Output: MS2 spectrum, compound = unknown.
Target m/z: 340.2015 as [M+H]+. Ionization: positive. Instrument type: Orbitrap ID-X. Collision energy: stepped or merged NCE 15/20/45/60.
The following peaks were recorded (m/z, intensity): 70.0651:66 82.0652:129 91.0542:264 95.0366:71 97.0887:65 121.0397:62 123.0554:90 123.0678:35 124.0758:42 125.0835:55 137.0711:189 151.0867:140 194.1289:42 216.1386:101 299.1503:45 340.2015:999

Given [M+H]+, one obtains M = 340.2015 - 1.0073 = 339.1942 Da.
Within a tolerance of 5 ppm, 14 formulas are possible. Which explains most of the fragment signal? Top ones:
C10H23F2N9O2 -0.2 ppm, 40%
C15H26ClN7 +1.2 ppm, 45%
C20H25N3O2 -1.3 ppm, 97%
C13H22FN9O +3.2 ppm, 97%
C17H26FN3O3 -4.7 ppm, 97%
Tie-break: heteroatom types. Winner C20H25N3O2 (-1.3 ppm, RDBE 10); runner-up C13H22FN9O needs more element kinds.
Interpretation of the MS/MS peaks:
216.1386 C14H18NO+, loss of C6H8N2O
151.0867 C8H11N2O+, loss of C12H15NO
137.0711 C7H9N2O+, loss of C13H17NO
123.0554 C6H7N2O+, loss of C14H19NO
95.0366 C5H5NO+, loss of C15H21N2O
91.0542 C7H7+, loss of C13H19N3O2; benzyl/tropylium
82.0652 C5H8N+, loss of C15H18N2O2
Substructure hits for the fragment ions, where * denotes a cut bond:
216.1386 *CCN(CC*)C(=O)C(C)Cc1ccccc1
123.0554 *N(*)c1ccncc1OC
95.0366 *Oc1cnccc1*
91.0542 *Cc1ccccc1
These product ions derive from COc1cnccc1N1CCN(C(=O)C(C)Cc2ccccc2)CC1, molecular formula C20H25N3O2.
